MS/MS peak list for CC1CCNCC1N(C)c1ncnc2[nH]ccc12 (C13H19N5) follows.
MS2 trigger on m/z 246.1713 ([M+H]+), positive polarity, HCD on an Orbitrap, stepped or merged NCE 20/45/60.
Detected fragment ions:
mz|Int.
246.1712|1.00
149.0820|0.46
98.0961|0.33
69.0695|0.13
56.0492|0.12
173.0822|0.08
42.0336|0.03
70.0648|0.02
41.0384|0.02
